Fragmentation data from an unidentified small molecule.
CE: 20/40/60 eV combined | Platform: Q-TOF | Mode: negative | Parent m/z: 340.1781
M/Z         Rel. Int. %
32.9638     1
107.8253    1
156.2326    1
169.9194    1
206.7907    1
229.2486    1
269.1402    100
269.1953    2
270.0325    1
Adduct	[M-H]-
Formula	C18H23N5O2
Smiles	CCNC(=O)N1CCCC(c2n[nH]cc2NC(=O)c2ccccc2)C1
